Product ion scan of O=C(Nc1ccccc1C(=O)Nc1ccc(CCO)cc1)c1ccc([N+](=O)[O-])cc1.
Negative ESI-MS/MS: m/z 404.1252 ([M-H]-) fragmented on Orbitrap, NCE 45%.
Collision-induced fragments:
Mid:
45.993 / 118.066 / 122.025 / 213.067 / 268.048 / 281.092
High:
136.077 / 238.050
